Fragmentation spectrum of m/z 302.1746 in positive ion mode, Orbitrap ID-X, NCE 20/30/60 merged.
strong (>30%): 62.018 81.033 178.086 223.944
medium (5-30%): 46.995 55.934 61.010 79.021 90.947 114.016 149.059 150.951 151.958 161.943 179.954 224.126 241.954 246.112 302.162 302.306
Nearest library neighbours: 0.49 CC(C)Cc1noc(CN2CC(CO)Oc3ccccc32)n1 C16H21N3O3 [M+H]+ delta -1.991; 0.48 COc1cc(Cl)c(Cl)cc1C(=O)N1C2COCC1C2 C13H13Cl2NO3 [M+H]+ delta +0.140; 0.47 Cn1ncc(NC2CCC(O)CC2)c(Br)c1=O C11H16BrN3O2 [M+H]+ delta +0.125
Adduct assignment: [M+H]+
What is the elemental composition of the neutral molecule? C18H23NO3
Annotate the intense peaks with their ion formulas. 246.112 C14H16NO3+, 178.086 C10H12NO2+, 149.059 C9H9O2+, 81.033 C5H5O+
Inferred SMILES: Cc1ccc(C(C)(C)C)c(OCC(=O)NCc2ccco2)c1
